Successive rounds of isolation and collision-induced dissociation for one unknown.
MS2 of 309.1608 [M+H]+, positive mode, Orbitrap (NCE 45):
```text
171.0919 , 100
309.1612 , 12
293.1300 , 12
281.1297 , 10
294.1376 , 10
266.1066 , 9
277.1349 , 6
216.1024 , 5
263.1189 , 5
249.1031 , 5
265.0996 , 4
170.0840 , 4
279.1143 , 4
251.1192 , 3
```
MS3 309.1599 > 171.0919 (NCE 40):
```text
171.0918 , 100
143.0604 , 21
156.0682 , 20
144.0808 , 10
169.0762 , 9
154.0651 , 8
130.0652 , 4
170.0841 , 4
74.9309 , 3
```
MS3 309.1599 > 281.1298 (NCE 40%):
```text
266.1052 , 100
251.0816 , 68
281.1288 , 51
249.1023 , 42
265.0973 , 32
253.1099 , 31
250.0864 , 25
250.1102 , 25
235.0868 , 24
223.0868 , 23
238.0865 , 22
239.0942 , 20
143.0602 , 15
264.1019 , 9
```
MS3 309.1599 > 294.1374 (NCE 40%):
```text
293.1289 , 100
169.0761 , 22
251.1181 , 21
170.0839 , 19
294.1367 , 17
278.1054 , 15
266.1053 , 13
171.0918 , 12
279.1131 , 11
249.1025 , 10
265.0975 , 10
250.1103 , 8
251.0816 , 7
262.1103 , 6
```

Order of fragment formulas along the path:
C19H21N2O2+ -(C8H10O2)-> C11H11N2+
C19H21N2O2+ -(C2H4)-> C17H17N2O2+
C19H21N2O2+ -(CH3)-> C18H18N2O2+
What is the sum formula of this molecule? C19H20N2O2
Top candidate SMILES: COc1ccc(C=C2CCCN=C2c2cccnc2)c(OC)c1
Assigned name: Gts-21
